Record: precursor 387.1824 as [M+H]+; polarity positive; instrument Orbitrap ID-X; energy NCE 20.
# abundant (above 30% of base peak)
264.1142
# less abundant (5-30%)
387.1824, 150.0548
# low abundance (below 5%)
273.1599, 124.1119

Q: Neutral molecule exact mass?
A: 386.1754
Q: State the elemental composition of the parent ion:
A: C20H24FN4O3+
Q: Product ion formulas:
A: 264.1142 C13H15FN3O2+, 150.0548 C8H8NO2+
Q: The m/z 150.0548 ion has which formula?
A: C8H8NO2+
Q: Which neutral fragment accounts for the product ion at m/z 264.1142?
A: C7H9NO
Q: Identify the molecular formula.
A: C20H23FN4O3
Q: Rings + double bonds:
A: 11
Q: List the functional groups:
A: methoxy, urea, benzene ring, pyrrolidine, pyrimidine, aryl fluoride
Q: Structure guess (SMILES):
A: COc1cccc(NC(=O)N2CC3CCCC3(COc3ncc(F)cn3)C2)c1
